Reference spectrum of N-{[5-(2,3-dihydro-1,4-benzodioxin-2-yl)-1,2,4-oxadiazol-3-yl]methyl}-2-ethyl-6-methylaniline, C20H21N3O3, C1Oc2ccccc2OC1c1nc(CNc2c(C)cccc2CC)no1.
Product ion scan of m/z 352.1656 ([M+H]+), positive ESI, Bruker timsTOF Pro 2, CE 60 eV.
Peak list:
> 30 %: 132.081 [C9H10N+] 133.089 [C9H11N+]
5–30 %: 117.060 118.066 [C8H8N+] 120.081 [C8H10N+] 148.113 [C10H14N+] 160.088 [C9H10N3+]
≤ 5 %: 91.054 [C7H7+] 106.068 143.061 [C9H7N2+] 174.104 [C10H12N3+]
Collision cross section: 182.0
